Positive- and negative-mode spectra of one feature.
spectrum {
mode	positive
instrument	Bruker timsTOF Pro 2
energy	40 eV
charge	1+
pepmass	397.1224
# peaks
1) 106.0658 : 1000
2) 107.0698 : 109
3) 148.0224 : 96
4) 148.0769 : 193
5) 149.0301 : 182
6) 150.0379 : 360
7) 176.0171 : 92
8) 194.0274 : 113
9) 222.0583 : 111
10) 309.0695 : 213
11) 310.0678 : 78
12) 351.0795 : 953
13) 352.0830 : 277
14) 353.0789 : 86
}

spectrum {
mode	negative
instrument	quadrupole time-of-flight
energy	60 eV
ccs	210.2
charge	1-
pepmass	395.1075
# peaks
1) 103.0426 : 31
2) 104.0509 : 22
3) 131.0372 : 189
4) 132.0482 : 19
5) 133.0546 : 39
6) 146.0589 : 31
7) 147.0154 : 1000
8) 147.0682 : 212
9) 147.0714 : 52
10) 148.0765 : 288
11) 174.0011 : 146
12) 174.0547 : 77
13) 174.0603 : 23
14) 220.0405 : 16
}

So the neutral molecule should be 396.1151 from 397.1224 as [M+H]+, 396.1148 from 395.1075 as [M-H]-.
1. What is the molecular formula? C21H20N2O4S
2. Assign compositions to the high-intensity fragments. from the [M+H]+ precursor, 351.0795 C19H15N2O3S+; 309.0695 C17H13N2O2S+; 150.0379 C8H8NS+; 148.0769 C9H10NO+; 106.0658 C7H8N+
3. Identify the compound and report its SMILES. CCOC(=O)c1cc2cc(NC(=O)Cc3ccc(NC(C)=O)cc3)ccc2s1
